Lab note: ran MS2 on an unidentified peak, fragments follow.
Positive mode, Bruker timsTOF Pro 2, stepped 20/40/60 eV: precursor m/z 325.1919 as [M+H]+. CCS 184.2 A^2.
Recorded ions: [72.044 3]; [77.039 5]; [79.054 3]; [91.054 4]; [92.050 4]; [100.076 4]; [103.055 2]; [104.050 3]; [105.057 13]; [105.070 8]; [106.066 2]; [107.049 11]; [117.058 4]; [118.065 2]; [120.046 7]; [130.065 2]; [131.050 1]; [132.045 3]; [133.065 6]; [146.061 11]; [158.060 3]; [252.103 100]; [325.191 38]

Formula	C20H24N2O2
Smiles	c12ccccc1CC(CNc1ccc(C(=O)N(CC)CC)cc1)O2
